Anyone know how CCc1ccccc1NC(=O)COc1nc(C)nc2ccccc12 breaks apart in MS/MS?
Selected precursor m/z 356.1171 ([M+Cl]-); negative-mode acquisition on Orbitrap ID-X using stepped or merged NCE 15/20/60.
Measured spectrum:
strong (>30%): 320.1395 [C19H18N3O2-] 199.0510 [C11H7N2O2-]
medium (5-30%): 173.0724 [C10H9N2O-] 159.0566 [C9H7N2O-]
